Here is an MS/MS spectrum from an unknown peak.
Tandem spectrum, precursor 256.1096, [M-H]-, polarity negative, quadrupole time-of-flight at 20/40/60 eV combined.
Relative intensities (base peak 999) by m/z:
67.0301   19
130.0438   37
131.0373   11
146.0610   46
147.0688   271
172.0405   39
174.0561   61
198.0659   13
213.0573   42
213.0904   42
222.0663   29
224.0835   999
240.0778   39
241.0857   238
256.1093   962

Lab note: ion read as [M-H]-, so M = 256.1096 + 1.0073 = 257.1169 Da.
How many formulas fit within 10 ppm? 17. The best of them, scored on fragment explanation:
C6H17ClFN7O +0.6 ppm, 92%
C14H15N3O2 +1.7 ppm, 94%
C11H16FN3O3 -2.7 ppm, 88%
C12H20NO3P -4.7 ppm, 70%
C9H16ClN7 +5.1 ppm, 40%
Fragment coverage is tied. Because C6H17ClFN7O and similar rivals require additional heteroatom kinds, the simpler C14H15N3O2 is chosen (+1.7 ppm; RDBE 9).
Identify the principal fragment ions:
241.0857 C13H11N3O2-, loss of a methyl radical (CH3)
240.0778 C13H10N3O2-, loss of CH4
224.0835 C13H10N3O-, loss of methanol (CH4O)
174.0561 C10H8NO2-, loss of C4H6N2
172.0405 C10H6NO2-, loss of C4H8N2
147.0688 C9H9NO-, loss of C5H5N2O
146.0610 C9H8NO-, loss of C5H6N2O
Candidate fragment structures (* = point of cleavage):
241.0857 *Oc1ccc2c(c1NC(=O)c1cc[nH]n1)CCC2
240.0778 *Oc1ccc2c(c1NC(=O)c1cc[nH]n1)CCC2
224.0835 *c1ccc2c(c1NC(=O)c1cc[nH]n1)CCC2
174.0561 *Oc1ccc2c(c1NC(*)=O)CCC2
Candidate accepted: c1cc(C(=O)Nc2c(OC)ccc3c2CCC3)n[nH]1, C14H15N3O2.
